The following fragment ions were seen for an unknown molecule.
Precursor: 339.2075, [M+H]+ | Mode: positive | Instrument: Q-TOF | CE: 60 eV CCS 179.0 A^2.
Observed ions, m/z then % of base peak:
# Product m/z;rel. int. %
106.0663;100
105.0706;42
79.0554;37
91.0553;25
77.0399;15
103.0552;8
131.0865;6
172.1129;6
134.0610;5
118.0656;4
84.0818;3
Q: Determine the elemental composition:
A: C21H26N2O2
Q: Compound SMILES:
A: NC(=O)C(c1ccccc1)N1CCC(OCCc2ccccc2)CC1
